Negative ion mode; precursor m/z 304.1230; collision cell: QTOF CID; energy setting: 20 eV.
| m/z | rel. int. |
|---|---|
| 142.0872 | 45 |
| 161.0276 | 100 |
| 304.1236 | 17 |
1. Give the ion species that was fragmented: [M-H]-
2. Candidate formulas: C13H23NO5S (+1.9 ppm), C15H20N3O2P (+3.2 ppm), C11H20FN5O2S (-6.2 ppm), C9H14F3N9 (-7.0 ppm), C17H15N5O (+8.6 ppm); 30 CHNOPSFCl formulas within 10 ppm
3. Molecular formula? C13H23NO5S
4. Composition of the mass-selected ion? C13H22NO5S-
5. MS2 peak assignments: 161.0276 C6H9O3S-; 142.0872 C7H12NO2-
6. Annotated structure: CC(C)(C)S(=O)(=O)CC(=O)N1CCC(CC(=O)O)CC1
